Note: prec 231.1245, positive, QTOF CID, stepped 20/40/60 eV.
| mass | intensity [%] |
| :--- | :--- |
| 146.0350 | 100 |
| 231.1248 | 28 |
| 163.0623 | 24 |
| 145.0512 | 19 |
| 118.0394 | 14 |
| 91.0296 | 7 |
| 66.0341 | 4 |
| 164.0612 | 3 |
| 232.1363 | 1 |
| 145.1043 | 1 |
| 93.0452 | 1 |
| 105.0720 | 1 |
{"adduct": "[M+H-H2O]+", "neutral_mass": "248.1273", "candidate_formulas": "C12H16N4O2 (+1.9 ppm), C12H24OS2 (+3.8 ppm), C7H16F4N4O (+7.1 ppm), C11H20O6 (+7.3 ppm); 8 CHNOPSFCl formulas within 10 ppm", "formula": "C12H16N4O2", "name": "N-(3-hydroxy-2-methylbutan-2-yl)imidazo[1,2-a]pyrimidine-2-carboxamide", "smiles": "CC(O)C(C)(C)NC(=O)c1cn2cccnc2n1"}
